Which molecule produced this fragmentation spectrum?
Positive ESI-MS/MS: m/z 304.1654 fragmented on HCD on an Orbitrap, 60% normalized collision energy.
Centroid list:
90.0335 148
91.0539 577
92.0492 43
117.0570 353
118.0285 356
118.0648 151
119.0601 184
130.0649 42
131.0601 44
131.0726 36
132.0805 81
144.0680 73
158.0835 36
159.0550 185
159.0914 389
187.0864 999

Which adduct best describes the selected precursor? [M+H]+. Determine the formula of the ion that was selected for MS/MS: C16H22N3O3+. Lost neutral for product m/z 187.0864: C5H11NO2. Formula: C16H21N3O3. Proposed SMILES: COC(=O)CCCNC(=O)c1ccc(N2CCC(C)=N2)cc1.
